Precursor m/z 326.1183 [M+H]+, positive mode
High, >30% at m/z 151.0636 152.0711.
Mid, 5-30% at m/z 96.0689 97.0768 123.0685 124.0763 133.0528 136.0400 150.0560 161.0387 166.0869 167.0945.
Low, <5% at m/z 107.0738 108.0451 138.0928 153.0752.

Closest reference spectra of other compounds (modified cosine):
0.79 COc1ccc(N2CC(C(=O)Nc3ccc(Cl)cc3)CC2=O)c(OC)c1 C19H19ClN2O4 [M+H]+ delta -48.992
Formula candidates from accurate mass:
C16H21Cl2N3 (-0.7 ppm), C22H15NO2 (+2.3 ppm), C12H16FN7OS (-3.3 ppm), C14H19N3O4S (+4.3 ppm); 54 CHNOPSFCl formulas within 10 ppm
So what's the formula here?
C14H19N3O4S
Can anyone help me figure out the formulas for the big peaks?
152.0711 C8H10NO2+; 151.0636 C8H9NO2+; 150.0560 C8H8NO2+
SMILES:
c1c(OC)ccc(N(C)S(=O)(=O)c2c(C)n[nH]c2C)c1OC
What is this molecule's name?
N-(2,4-dimethoxyphenyl)-N,3,5-trimethyl-1H-pyrazole-4-sulfonamide
Instrument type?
Bruker timsTOF Pro 2
CE:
40 eV
CCS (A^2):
171.9
